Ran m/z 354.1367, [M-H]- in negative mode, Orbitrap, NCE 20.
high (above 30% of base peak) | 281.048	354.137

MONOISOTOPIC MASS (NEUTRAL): 355.1451
Formula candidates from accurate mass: C12H26ClN5O3S (-1.4 ppm), C15H27F2NO2S2 (-3.2 ppm), C20H22ClN3O (-3.3 ppm); 30 CHNOPSFCl formulas within 5 ppm
Top-ranked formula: C20H22ClN3O
Compound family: Organoheterocyclic compounds > Quinolines and derivatives > Aminoquinolines and derivatives
Which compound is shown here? amodiaquine
Assigned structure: CCN(CC)Cc1cc(Nc2ccnc3cc(Cl)ccc23)ccc1O
